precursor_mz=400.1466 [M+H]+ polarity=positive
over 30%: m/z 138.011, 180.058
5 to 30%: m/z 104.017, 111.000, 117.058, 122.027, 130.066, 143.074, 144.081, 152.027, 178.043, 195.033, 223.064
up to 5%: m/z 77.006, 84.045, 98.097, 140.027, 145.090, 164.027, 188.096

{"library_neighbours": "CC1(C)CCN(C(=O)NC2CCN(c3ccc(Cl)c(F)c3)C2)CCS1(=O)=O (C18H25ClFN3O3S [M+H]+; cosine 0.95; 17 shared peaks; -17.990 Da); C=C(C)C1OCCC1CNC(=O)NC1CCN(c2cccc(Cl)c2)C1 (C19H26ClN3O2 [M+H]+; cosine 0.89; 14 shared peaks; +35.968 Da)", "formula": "C18H26ClN3O3S", "rdbe": "7", "smiles": "CC1(C)CCN(C(=O)NC2CCN(c3ccc(Cl)cc3)C2)CCS1(=O)=O", "instrument": "Bruker timsTOF Pro 2", "collision_energy": "60 eV", "ccs": "191.7"}
